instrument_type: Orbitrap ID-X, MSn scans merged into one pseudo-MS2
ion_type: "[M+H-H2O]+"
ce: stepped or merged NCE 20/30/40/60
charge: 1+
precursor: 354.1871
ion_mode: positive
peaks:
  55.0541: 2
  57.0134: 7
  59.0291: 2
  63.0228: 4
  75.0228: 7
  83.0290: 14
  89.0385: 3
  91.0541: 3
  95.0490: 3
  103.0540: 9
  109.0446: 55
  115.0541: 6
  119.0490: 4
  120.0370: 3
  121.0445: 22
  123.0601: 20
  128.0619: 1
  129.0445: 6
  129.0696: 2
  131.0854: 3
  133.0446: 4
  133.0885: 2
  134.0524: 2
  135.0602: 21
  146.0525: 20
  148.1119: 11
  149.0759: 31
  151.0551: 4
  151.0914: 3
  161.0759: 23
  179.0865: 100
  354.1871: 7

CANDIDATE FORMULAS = C22H26FNO3 (+1.9 ppm), C15H34NO5PS (+2.3 ppm), C14H30FN3O5S (+3.7 ppm), C13H31FN5O2PS (-4.4 ppm), C16H27FN5O2P (+4.7 ppm); 28 CHNOPSFCl formulas within 5 ppm
FORMULA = C22H26FNO3
GROUPS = amide, alcohol, benzene ring, aryl fluoride
SMILES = Cc1cc(C)cc(C(O)CNC(=O)C2(c3ccc(F)cc3)CCOCC2)c1
